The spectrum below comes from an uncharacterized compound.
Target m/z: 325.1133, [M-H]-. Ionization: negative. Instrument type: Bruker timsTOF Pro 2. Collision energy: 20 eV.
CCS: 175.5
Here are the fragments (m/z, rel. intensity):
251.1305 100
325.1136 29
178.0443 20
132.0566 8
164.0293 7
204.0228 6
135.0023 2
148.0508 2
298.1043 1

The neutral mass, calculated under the [M-H]- assumption, is 325.1133 + 1.0073 = 326.1206 Da.
Taking C17H18N4OS from the 54 candidates at 10 ppm (+1.4 ppm error, RDBE 11).
The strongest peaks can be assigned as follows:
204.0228 C9H6N3OS-, loss of C8H11N
178.0443 C8H8N3S-, loss of C9H9NO
164.0293 C7H6N3S-, loss of C10H11NO
132.0566 C7H6N3-, loss of C10H11NOS
Substructure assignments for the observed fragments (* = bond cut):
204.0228 *C(=O)CSc1nnc(C)c(C)c1C#N
178.0443 *CSc1nnc(C)c(C)c1C#N
164.0293 *Sc1nnc(C)c(C)c1C#N
132.0566 *c1nnc(C)c(C)c1C#N
These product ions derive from Cc1cccc(CNC(=O)CSc2nnc(C)c(C)c2C#N)c1, molecular formula C17H18N4OS.
